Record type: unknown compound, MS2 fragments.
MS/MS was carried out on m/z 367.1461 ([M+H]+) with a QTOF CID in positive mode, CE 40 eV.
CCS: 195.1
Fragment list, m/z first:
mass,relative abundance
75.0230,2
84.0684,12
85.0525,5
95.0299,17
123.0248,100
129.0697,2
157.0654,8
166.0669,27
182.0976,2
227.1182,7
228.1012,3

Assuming [M+H]+, what neutral mass results? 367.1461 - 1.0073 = 366.1388 Da.
Formula: C21H19FN2O3, +2.3 ppm, RDBE 13 (one of 95 candidates at 10 ppm).
The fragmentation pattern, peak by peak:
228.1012 C14H14NO2+, loss of C7H6FNO
227.1182 C14H15N2O+, loss of C7H5FO2
166.0669 C9H9FNO+, loss of C12H11NO2
123.0248 C7H4FO+, loss of C14H16N2O2
95.0299 C6H4F+, loss of C15H16N2O3
85.0525 C4H7NO+, loss of C17H13FNO2
84.0684 C4H8N2+, loss of C17H12FO3
Spectrum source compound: O=C(COc1ccc2ccccc2c1)NCCNC(=O)c1ccc(F)cc1, C21H19FN2O3.
